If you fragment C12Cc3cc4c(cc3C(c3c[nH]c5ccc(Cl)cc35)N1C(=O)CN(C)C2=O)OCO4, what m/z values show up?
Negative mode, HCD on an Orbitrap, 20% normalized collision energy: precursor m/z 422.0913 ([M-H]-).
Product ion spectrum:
{"msms": [[150.012,0.038,"C8H5ClN-"],[296.047,0.214],[308.047,0.061],[422.090,1.000,"C22H17ClN3O4-"]]}
